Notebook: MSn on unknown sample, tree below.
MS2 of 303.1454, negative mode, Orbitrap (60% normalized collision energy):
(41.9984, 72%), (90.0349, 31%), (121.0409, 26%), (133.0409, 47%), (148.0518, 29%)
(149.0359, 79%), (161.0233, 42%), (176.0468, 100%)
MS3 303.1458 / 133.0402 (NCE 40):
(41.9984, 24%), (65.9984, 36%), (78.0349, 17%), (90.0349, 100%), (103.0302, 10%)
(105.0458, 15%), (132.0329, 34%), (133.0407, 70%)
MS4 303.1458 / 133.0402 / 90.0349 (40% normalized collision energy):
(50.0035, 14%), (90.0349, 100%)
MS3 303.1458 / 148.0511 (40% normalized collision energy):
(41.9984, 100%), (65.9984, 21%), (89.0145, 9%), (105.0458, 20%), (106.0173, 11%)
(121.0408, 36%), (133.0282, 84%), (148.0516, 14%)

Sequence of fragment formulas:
C15H19N4O3-, minus C8H14N2O2 gives C7H5N2O-, minus CHNO gives C6H4N-
C15H19N4O3-, minus C8H13NO2 gives C7H6N3O-
Which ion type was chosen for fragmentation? [M-H]-. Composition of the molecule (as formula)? C15H20N4O3. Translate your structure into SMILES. CC1CCN(C(=O)C(=O)N2CCc3c(nc[nH]c3=O)C2)CC1.
